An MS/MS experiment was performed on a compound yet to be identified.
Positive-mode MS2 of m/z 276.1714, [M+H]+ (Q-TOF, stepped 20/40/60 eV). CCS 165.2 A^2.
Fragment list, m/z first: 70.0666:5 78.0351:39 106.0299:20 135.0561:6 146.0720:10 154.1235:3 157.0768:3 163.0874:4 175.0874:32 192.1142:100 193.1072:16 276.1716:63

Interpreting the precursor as [M+H]+ gives M = 276.1714 - 1.0073, i.e. 275.1641 Da.
Got 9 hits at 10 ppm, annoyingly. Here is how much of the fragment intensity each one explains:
C12H22FN3O3 -1.4 ppm, 26%
C15H21N3O2 +2.7 ppm, 75%
C10H22ClN7 +5.8 ppm, 68%
C10H21F4N3O +7.4 ppm, 16%
C8H18FN9O +8.3 ppm, 75%
Equal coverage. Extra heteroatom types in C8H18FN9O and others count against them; C15H21N3O2 stands (+2.7 ppm, RDBE 7).
Which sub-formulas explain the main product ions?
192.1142 C10H14N3O+, loss of C5H8O
175.0874 C10H11N2O+, loss of C5H11NO
163.0874 C9H11N2O+, loss of C6H11NO
146.0720 C8H8N3+, loss of C7H14O2
135.0561 C7H7N2O+, loss of C8H15NO
106.0299 C6H4NO+, loss of C9H18N2O
78.0351 C5H4N+, loss of C10H18N2O2
70.0666 C4H8N+, loss of C11H14N2O2; pyrrolinium (proline/pyrrolidine immonium)
Taken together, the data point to N-[1-(pyridine-2-carbonyl)pyrrolidin-3-yl]pentanamide (C15H21N3O2; CCCCC(=O)NC1CCN(C(=O)c2ccccn2)C1).
